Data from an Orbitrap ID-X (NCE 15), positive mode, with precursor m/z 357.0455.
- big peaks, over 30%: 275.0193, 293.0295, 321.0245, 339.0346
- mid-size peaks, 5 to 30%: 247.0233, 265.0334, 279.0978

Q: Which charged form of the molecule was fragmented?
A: [M+H]+
Q: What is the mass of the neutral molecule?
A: 356.0380
Q: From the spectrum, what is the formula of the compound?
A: C14H12O11
Q: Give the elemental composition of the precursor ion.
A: C14H13O11+
Q: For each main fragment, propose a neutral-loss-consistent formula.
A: 339.0346 C14H11O10+; 321.0245 C14H9O9+; 293.0295 C13H9O8+; 275.0193 C13H7O7+; 265.0334 C12H9O7+; 247.0233 C12H7O6+
Q: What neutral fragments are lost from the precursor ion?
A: H2O (water) to 339.0346, H4O2 (two waters) to 321.0245
Q: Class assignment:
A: Benzenoids / Benzene and substituted derivatives
Q: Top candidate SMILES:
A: O=C(O)CC(C(=O)O)C1c2c(cc(O)c(O)c2O)C(=O)OC1C(=O)O
Q: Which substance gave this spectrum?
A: (2R)-2-[(3S)-3-carboxy-5,6,7-trihydroxy-1-oxo-3,4-dihydro-1H-2-benzopyran-4-yl]butanedioic acid
Q: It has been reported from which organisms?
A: Phyllanthus emblica, Terminalia chebula, Terminalia citrina
